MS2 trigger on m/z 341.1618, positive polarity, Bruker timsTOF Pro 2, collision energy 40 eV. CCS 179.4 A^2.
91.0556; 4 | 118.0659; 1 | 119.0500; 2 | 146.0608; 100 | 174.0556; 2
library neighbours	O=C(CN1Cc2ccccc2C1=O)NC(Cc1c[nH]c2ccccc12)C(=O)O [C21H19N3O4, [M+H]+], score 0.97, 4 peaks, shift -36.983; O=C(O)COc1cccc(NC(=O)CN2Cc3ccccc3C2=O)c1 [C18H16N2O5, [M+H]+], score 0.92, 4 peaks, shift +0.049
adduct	[M+H]+
formula	C18H20N4O3
fragments	146.0608 C9H8NO+, 91.0556 C7H7+
smiles	O=C(CN1Cc2ccccc2C1=O)NC1CCCC1Oc1cn[nH]c1
